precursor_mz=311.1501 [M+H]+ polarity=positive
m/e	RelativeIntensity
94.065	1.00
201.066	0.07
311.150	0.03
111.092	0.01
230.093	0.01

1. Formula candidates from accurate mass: C13H23FO7 (+0.1 ppm), C17H18N4O2 (-0.5 ppm), C14H19FN4O3 (-4.2 ppm); 18 CHNOPSFCl formulas within 5 ppm
2. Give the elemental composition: C17H18N4O2
3. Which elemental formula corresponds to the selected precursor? C17H19N4O2+
4. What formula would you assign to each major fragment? 201.066 C11H9N2O2+; 94.065 C6H8N+
5. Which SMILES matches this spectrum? Cn1cccc1CNC(=O)CCc1nc(=O)c2ccccc2[nH]1
6. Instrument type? Orbitrap ID-X
7. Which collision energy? NCE 15
